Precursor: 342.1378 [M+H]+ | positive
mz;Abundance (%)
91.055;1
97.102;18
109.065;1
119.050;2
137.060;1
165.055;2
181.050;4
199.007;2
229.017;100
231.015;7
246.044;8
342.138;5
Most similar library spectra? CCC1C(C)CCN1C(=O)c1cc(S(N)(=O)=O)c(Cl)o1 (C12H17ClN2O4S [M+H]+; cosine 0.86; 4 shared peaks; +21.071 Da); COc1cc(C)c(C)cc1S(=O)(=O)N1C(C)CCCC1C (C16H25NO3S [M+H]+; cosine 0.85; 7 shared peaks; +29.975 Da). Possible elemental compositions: C17H25ClNO2P (-1.8 ppm), C16H23NO5S (+2.4 ppm), C8H19F4N5O5 (-5.0 ppm), C17H16FN5O2 (+5.0 ppm), C14H20ClF4N3 (+6.8 ppm); 53 CHNOPSFCl formulas within 10 ppm. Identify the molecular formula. C16H23NO5S. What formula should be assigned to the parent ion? C16H24NO5S+. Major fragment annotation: 246.044 C9H12NO5S+, 229.017 C9H9O5S+, 97.102 C7H13+. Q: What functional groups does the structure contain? carboxylic acid, methoxy, sulfonamide, benzene ring. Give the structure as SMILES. COc1ccc(CC(=O)O)cc1S(=O)(=O)NCC1CCCC1C. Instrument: Bruker timsTOF Pro 2. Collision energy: 20 eV. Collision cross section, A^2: 180.1.
